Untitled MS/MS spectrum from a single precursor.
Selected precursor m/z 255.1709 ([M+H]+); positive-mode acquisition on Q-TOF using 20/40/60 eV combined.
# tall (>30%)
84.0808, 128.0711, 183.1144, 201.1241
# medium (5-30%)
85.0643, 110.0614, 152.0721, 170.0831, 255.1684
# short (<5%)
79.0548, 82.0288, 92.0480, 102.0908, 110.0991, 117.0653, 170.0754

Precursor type [M+H]+; M(neutral) = 255.1709 - 1.0073 = 254.1636 Da.
Formula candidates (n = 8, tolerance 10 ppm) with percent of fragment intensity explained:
C13H22N2O3 +2.3 ppm, 98%
C11H24F2N2S +3.1 ppm, 59%
C7H23N6O2P +6.3 ppm, 72%
C11H19FN6 -7.5 ppm, 39%
Fragment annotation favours C13H22N2O3, with a +2.3 ppm error and RDBE of 4.
Subformula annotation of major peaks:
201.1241 C9H17N2O3+, loss of C4H6
183.1144 C9H15N2O2+, loss of C4H8O
170.0831 C8H12NO3+, loss of C5H11N
128.0711 C6H10NO2+, loss of C7H13NO
84.0808 C5H10N+, loss of C8H13NO3; tetrahydropyridinium (piperidine type)
It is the C13H22N2O3 compound drawn as CNC(=O)CC(=O)N1CCCC(OCC2CC2)C1.
